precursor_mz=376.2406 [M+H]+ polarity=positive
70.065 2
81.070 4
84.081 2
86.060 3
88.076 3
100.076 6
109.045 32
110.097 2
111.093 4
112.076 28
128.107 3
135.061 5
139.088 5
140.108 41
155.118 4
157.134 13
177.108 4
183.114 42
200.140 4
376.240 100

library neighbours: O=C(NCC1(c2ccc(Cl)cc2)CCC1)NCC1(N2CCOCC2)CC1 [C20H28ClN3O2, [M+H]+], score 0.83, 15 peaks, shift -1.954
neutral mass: 375.2322
formula: C21H30FN3O2
fragments: 183.114 C9H15N2O2+; 157.134 C8H17N2O+; 140.108 C8H14NO+; 112.076 C6H10NO+; 109.045 C7H6F+
groups: tertiary amine; urea; benzene ring; morpholine; aryl fluoride
smiles: O=C(NCC1(N2CCOCC2)CC1)NC(c1cccc(F)c1)C1CCCC1
name: 1-[cyclopentyl(3-fluorophenyl)methyl]-3-{[1-(morpholin-4-yl)cyclopropyl]methyl}urea
instrument: Bruker timsTOF Pro 2
collision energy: 20/40/60 eV combined
ccs: 191.9
